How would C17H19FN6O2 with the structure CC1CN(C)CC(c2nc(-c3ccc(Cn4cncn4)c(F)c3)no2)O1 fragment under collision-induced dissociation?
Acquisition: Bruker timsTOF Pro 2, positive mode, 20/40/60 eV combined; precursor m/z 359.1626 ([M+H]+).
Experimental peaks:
- 30-100%: 359.163 [C17H20FN6O2+]; 114.092 [C6H12NO+]
- 5-30%: 86.097 [C5H12N+]; 290.130 [C15H17FN3O2+]; 84.081 [C5H10N+]; 203.065; 70.066 [C4H8N+]
- 0-5%: 150.036; 149.052 [C8H6FN2+]; 107.030 [C7H4F+]; 100.076 [C5H10NO+]; 134.041
